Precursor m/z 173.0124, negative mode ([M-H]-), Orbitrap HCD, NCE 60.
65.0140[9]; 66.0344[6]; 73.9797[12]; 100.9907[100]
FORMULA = C6H7ClN2O2
FRAGMENTS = 100.9907 C3H2ClN2-, 65.0140 C3HN2-
NAME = 2-(4-chloro-1H-pyrazol-1-yl)propanoic acid
SMILES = c1(Cl)cnn(C(C)C(=O)O)c1
